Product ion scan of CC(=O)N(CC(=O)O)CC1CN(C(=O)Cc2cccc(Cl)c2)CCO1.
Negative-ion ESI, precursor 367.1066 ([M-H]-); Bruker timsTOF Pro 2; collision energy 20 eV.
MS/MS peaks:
#  mz  Abundance  Ion
1  125.0168  3  C7H6Cl-
2  150.9961  5  C8H4ClO-
3  173.0932  11  C7H13N2O3-
4  215.1036  100  C9H15N2O4-
5  250.0636  6  C13H13ClNO2-
6  323.1183  5  C16H20ClN2O3-
7  325.0967  21  C15H18ClN2O4-
8  367.1070  83  C17H20ClN2O5-
Ion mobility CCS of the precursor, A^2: 183.0
